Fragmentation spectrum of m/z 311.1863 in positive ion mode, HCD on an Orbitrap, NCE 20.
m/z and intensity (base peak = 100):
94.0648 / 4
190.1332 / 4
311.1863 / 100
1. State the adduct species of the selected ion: [M+H]+
2. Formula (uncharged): C18H22N4O
3. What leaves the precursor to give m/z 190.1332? C7H7NO
4. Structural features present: amide, benzene ring, imidazole
5. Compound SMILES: CC(C)Cc1nc2ccc(NC(=O)C(C)n3cccc3)cc2[nH]1
